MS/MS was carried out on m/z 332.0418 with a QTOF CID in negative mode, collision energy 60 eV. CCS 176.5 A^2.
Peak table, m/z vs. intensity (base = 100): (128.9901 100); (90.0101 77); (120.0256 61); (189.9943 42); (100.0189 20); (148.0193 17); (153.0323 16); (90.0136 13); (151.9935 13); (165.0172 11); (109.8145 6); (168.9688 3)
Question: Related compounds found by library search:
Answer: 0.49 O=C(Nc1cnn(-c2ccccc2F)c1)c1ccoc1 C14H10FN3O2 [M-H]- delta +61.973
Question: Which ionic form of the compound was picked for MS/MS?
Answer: [M-H]-
Question: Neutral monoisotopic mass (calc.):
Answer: 333.0480
Question: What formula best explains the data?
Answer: C16H10ClF2N3O
Question: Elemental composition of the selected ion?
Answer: C16H9ClF2N3O-
Question: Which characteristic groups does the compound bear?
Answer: amide, benzene ring, pyrazole, aryl fluoride, aryl chloride
Question: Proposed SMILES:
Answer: n1cc(NC(=O)c2cc(Cl)ccc2F)cn1-c1ccccc1F
